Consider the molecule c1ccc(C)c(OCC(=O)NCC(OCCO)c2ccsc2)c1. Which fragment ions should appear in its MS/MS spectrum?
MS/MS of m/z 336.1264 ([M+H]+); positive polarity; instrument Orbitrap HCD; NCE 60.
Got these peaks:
91.054 | 100 (C7H7+); 93.069 | 34 (C7H9+); 95.049 | 4 (C6H7O+); 97.010 | 13 (C5H5S+); 107.049 | 5 (C7H7O+); 109.064 | 38 (C7H9O+); 111.026 | 54 (C6H7S+); 121.064 | 84 (C8H9O+); 123.026 | 31 (C7H7S+); 126.037 | 14 (C6H8NS+); 138.037 | 20 (C7H8NS+)
